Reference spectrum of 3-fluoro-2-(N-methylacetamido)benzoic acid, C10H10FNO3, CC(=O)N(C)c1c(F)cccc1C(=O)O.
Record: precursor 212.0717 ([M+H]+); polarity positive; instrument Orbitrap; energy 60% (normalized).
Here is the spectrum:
mz,intensity,formula
43.018,354,C2H3O+
51.023,37,
53.038,37,
77.038,117,C6H5+
95.049,495,C6H7O+
96.037,104,C6H5F+
96.044,21,
97.045,278,C6H6F+
104.049,261,C7H6N+
107.029,114,C7H4F+
113.040,37,C6H6FO+
123.024,59,C7H4FO+
124.056,999,C7H7FN+
134.040,204,C8H5FN+
150.035,46,C8H5FNO+
152.051,925,C8H7FNO+
184.004,21,
